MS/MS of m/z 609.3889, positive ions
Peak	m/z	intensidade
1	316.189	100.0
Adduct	[2M+Na]+
Formula	C17H27NO3
Precursor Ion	C34H54N2NaO6+
Instrument	Bruker timsTOF Pro 2
Collision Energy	40 eV
Ccs	254.3
